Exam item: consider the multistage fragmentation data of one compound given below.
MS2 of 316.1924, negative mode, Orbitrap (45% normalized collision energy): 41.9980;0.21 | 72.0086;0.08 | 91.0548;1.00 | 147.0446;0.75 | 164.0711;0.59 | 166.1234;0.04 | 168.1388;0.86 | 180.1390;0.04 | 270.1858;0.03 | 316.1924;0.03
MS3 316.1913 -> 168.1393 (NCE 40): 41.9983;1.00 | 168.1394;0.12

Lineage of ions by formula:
C19H26NO3- -(C9H8O2)-> C10H18NO-
Adduct: [M-H]-
Formula: C19H27NO3
Smiles: CC(C)C1CCC(C(=O)NC(Cc2ccccc2)C(=O)O)CC1
Name: nateglinide
